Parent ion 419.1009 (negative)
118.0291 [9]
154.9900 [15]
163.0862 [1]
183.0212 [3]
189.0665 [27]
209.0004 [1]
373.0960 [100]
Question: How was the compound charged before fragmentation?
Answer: [M+HCOO]-
Question: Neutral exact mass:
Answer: 374.1033
Question: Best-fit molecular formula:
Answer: C19H19ClN2O4
Question: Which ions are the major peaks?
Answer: 373.0960 C19H18ClN2O4-; 189.0665 C10H9N2O2-; 154.9900 C7H4ClO2-
Question: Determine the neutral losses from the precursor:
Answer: CH2O2 (formic acid from the adduct) to 373.0960
Question: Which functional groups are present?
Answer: amide; benzene ring; aryl chloride
Question: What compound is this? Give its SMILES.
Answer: CCNC(=O)c1cccc(NC(=O)Cc2cc(Cl)c3c(c2)OCCO3)c1
Question: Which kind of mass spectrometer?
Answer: Bruker timsTOF Pro 2
Question: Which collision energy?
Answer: 20/40/60 eV combined
Question: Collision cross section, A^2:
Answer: 265.1
